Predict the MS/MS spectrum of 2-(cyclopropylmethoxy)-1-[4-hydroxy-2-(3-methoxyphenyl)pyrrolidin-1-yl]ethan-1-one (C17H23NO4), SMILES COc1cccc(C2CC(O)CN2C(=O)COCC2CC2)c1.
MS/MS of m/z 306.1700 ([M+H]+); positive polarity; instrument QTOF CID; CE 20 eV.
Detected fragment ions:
ms2 = {86.0603: (11, "C4H8NO+"), 118.0502: (15, "C4H8NO3+"), 144.0636: 12, 159.0810: (55, "C11H11O+"), 171.0814: 7, 252.1235: (100, "C13H18NO4+"), 306.1709: (17, "C17H24NO4+")}
